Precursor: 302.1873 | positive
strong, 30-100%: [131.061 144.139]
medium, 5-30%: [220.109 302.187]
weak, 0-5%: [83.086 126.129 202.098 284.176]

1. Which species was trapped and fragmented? [M+H]+
2. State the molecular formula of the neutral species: C17H23N3O2
3. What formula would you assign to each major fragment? 220.109 C11H14N3O2+; 202.098 C11H12N3O+; 144.139 C8H18NO+; 131.061 C8H7N2+; 126.129 C8H16N+
4. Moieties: amide; alcohol; aniline nitrogen; nitrile; benzene ring
5. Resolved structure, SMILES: CC1CCC(N(CCO)C(=O)CNc2ccc(C#N)cc2)C1
6. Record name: 2-[(4-cyanophenyl)amino]-N-(2-hydroxyethyl)-N-(3-methylcyclopentyl)acetamide
7. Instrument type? Bruker timsTOF Pro 2
8. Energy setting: 20 eV
9. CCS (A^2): 181.3
